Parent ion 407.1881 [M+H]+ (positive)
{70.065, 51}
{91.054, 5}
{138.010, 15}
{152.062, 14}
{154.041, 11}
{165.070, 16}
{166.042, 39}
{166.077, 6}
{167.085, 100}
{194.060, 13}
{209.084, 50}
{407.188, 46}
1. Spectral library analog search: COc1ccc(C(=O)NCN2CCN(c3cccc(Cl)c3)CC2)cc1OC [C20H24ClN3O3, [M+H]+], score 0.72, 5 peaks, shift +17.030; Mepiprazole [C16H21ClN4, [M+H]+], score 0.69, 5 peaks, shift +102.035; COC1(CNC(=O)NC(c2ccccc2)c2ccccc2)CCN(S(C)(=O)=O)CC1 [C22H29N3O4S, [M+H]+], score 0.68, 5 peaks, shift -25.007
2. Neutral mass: 406.1812
3. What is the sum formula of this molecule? C25H27ClN2O
4. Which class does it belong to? Benzene and substituted derivatives / Diphenylmethanes
5. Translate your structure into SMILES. OC(CN1CCN(c2cccc(Cl)c2)CC1)C(c1ccccc1)c1ccccc1
6. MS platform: Orbitrap ID-X
7. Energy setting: stepped or merged NCE 20/45/60
